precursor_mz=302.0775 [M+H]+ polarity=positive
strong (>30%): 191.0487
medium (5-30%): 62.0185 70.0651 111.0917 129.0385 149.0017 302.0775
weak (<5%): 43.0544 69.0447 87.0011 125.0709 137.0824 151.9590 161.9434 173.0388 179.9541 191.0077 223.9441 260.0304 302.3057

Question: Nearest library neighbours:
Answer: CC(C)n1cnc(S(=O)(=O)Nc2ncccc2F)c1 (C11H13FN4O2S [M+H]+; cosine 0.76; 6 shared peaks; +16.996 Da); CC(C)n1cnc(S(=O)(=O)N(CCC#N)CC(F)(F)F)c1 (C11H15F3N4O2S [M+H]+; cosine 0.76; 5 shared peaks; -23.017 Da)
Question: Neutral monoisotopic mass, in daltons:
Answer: 301.0697
Question: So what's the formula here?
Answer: C12H13F2N3O2S
Question: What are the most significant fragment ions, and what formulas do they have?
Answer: 111.0917 C6H11N2+
Question: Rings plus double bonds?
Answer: 7
Question: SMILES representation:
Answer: c1c(S(=O)(=O)Nc2ccc(F)c(F)c2)ncn1C(C)C
Question: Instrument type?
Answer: Orbitrap ID-X
Question: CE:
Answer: NCE 30
